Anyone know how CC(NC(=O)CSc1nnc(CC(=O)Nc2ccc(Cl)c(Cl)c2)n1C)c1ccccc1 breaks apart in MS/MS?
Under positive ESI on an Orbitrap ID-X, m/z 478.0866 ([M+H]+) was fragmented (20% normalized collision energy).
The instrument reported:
{(105.0695, 19) [C8H9+] / (356.9974, 84) [C13H11Cl2N4O2S+] / (374.0238, 100) [C13H14Cl2N5O2S+] / (478.0865, 39) [C21H22Cl2N5O2S+]}
